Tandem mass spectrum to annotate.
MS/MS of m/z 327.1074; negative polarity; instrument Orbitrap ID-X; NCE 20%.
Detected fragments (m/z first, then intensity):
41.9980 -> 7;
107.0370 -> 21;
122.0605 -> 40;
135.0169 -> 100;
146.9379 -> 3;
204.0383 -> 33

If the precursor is [M-H]-, then M = 327.1074 + 1.0073 = 328.1147 Da.
Of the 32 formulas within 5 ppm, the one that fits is C14H15F3N4O2 (-0.1 ppm, RDBE 8).
Given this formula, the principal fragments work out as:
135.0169 C4H2F3N2-, loss of C10H12N2O2
122.0605 C7H8NO-, loss of C7H6F3N3O
41.9980 CNO-, loss of C13H14F3N3O; cyanate
Assign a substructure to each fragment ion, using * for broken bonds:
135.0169 *n1ccc(C(F)(F)F)n1
122.0605 *Nc1cccc(OC)c1
What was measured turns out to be COc1cccc(NC(=O)NCCn2ccc(C(F)(F)F)n2)c1, i.e. C14H15F3N4O2.
